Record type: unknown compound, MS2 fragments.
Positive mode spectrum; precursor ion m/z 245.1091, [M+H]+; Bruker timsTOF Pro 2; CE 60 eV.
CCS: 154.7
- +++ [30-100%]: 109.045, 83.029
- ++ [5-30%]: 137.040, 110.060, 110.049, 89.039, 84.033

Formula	C14H13FN2O
Smiles	Cc1ccc(F)c(C(=O)Nc2ccncc2C)c1
